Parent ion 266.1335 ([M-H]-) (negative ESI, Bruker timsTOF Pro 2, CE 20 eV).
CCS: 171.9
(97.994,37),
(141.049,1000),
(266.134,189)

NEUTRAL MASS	267.1405
CANDIDATE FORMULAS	C13H21N3OS (+0.9 ppm), C11H23FNO3P (+3.1 ppm), C9H21N3O6 (-8.5 ppm); 13 CHNOPSFCl formulas within 10 ppm
FORMULA	C13H21N3OS
FRAGMENTS	141.049 C6H9N2S-; 97.994 C3H2N2S-
GROUPS	urea, thiazole
SMILES	CC(C)c1cnc(NC(=O)NC2(C)CCCC2)s1
